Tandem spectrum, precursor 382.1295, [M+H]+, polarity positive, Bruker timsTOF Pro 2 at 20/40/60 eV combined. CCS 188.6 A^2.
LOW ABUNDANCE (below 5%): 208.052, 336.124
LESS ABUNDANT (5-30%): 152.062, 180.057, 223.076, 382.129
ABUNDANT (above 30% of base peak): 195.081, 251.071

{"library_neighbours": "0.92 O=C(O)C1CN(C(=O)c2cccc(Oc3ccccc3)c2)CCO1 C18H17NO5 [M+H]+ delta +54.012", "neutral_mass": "381.1212", "formula": "C21H19NO6", "precursor_ion": "C21H20NO6+", "rdbe": "13", "smiles": "C1C(C(=O)O)OCCN1C(=O)c1oc2cc(OC)ccc2c1-c1ccccc1", "name": "4-(6-methoxy-3-phenyl-1-benzofuran-2-carbonyl)morpholine-2-carboxylic acid"}
